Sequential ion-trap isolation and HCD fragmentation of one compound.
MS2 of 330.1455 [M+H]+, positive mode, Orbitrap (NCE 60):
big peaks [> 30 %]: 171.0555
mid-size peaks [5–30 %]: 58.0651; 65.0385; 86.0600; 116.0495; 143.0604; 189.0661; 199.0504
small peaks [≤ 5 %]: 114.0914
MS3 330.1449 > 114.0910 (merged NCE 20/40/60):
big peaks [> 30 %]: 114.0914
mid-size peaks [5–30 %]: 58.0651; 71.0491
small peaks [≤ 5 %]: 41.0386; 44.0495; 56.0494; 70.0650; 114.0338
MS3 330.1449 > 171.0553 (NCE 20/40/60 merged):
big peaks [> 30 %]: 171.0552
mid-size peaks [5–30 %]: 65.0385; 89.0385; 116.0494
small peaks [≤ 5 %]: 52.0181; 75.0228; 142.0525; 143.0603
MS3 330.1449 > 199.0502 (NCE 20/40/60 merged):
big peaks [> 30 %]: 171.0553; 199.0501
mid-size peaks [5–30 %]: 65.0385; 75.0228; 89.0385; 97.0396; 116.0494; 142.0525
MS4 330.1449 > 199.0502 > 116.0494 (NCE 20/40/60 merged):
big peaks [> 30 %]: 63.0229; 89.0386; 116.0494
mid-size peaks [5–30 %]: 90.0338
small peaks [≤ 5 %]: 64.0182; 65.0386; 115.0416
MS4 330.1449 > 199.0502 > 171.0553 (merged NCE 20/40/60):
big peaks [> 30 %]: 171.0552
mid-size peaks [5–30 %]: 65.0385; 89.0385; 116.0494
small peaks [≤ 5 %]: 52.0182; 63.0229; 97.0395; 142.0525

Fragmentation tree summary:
C17H20N3O4+ -(C11H8N2O3)-> C6H12NO+
C17H20N3O4+ -(C7H13NO3)-> C10H7N2O+
C17H20N3O4+ -(C6H13NO2)-> C11H7N2O2+ -(C3HNO2)-> C8H6N+
C17H20N3O4+ -(C6H13NO2)-> C11H7N2O2+ -(CO)-> C10H7N2O+
From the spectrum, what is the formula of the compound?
C17H19N3O4
Putative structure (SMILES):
O=C(c1cccc(Oc2cnccn2)c1)N1CCOCC1CCO
